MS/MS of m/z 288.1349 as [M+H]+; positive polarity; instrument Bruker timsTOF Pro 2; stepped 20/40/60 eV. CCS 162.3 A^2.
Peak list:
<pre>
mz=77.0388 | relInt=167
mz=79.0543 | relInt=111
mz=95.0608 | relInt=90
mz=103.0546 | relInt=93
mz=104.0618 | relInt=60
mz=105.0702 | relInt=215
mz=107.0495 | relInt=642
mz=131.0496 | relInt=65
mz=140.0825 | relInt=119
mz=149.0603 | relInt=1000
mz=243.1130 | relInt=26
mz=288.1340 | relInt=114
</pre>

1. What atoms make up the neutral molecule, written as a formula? C15H17N3O3
2. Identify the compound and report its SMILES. n1cccn1C(C)C(=O)NCc1ccc(CC(=O)O)cc1
